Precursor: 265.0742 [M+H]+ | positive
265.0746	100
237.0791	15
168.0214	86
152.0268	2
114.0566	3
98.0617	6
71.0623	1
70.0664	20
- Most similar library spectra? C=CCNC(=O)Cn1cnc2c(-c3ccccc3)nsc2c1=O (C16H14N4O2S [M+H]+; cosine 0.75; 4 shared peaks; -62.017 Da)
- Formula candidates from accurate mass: C13H13ClN2O2 (+1.4 ppm), C9H14FN2O4P (-2.3 ppm), C11H9FN4O3 (+4.0 ppm); 33 CHNOPSFCl formulas within 10 ppm
- MolecularFormula: C13H13ClN2O2
- Double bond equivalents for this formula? 8
- What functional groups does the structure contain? imide; urea; benzene ring; pyrrolidine; aryl chloride
- Translate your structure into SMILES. Cc1ccc(N2C(=O)C3CCCN3C2=O)cc1Cl
- Record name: 2-(3-chloro-4-methylphenyl)-hexahydro-1H-pyrrolo[1,2-c]imidazole-1,3-dione
- Instrument: Bruker timsTOF Pro 2
- Energy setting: 20 eV
- CCS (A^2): 158.9
